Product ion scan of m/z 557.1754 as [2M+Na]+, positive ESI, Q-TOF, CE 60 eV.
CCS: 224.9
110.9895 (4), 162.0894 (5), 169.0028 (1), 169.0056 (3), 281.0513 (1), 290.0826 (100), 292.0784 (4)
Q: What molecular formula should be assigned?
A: C13H17NO3S
Q: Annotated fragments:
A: 290.0826 C13H17NNaO3S+, 162.0894 C8H13NNaO+, 110.9895 C5H3OS+
Q: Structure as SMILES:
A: O=C(O)CCC1CCCCN1C(=O)c1ccsc1
Q: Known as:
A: 3-[1-(thiophene-3-carbonyl)piperidin-2-yl]propanoic acid
